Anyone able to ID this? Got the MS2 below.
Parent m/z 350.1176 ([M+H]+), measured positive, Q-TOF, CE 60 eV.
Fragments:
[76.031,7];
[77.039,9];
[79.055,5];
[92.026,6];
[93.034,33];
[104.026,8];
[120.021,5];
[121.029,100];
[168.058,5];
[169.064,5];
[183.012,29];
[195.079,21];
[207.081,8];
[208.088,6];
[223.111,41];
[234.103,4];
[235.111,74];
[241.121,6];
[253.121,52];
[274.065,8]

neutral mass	349.1096
precursor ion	C16H20N3O4S+
fragments	274.065 C13H12N3O2S+; 208.088 C13H10N3+; 183.012 C8H7O3S+; 77.039 C6H5+; 76.031 C6H4+
diagnostic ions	77.039 = phenyl
formula	C16H19N3O4S
rdbe	9
groups	amide, benzene ring, pyrazole
smiles	CS(=O)(=O)c1ccc(C(=O)Nc2cc(C3CCOCC3)[nH]n2)cc1
